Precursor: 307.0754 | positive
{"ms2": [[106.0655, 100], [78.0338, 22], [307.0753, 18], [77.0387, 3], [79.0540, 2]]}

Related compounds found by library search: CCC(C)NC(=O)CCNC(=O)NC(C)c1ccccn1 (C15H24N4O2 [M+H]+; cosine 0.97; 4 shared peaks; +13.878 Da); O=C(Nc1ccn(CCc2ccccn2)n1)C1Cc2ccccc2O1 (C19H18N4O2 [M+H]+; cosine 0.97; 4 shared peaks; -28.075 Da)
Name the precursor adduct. [M+H]+
What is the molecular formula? C14H14N2O4S
Main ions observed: 106.0655 C7H8N+; 78.0338 C5H4N+
Functional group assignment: carboxylic acid; sulfonamide; benzene ring; pyridine
Deduced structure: CC(NS(=O)(=O)c1cccc(C(=O)O)c1)c1ccccn1
Which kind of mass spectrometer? Bruker timsTOF Pro 2
CE: 20/40/60 eV combined
Collision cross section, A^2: 168.4
